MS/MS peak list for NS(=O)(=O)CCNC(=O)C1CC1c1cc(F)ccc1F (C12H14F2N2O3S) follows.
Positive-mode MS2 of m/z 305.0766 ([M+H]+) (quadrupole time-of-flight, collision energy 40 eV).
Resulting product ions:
153.0514   999 C9H7F2+, 133.0451   559 C9H6F+, 127.0357   484 C7H5F2+, 181.0462   258 C10H7F2O+, 151.0358   173 C9H5F2+
Collision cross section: 165.8
